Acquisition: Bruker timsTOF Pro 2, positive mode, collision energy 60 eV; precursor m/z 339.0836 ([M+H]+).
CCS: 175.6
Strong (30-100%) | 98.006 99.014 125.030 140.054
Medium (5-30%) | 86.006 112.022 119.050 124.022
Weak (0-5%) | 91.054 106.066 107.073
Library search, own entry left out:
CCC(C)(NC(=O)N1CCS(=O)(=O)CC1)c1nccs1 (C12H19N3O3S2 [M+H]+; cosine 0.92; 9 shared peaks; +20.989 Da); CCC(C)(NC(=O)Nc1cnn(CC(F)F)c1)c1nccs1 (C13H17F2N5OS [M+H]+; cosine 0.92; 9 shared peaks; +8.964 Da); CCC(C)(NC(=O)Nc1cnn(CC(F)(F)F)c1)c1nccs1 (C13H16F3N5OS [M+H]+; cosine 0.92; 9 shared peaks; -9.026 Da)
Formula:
C15H18N2O3S2
Identify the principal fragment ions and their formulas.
140.054 C7H10NS+; 125.030 C6H7NS+; 124.022 C6H6NS+; 112.022 C5H6NS+; 86.006 C3H4NS+
Which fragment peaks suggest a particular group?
91.054 = benzyl/tropylium
Annotated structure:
CCC(C)(NS(=O)(=O)c1ccc2c(c1)CCO2)c1nccs1
